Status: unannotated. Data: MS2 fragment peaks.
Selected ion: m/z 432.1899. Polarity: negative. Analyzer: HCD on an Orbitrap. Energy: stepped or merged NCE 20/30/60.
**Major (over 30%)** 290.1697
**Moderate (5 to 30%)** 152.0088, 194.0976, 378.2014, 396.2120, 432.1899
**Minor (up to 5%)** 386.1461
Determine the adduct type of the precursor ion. [M+Cl]-. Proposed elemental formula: C23H31N3OS. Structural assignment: CN(C)C1CCCCC1NC(=S)NC(c1ccccc1)C(O)c1ccccc1.
